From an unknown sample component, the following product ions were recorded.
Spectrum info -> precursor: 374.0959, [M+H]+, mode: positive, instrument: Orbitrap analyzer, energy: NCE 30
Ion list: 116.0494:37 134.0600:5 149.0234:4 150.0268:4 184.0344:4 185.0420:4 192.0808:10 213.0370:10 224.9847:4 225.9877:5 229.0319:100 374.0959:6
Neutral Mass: 373.0885
Precursor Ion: C21H16N3O2S+
Formula: C21H15N3O2S
Rdbe: 16
Groups: nitrile; sulfonamide; benzene ring
Smiles: N#Cc1ccccc1CN1N=C(c2ccccc2)c2ccccc2S1(=O)=O
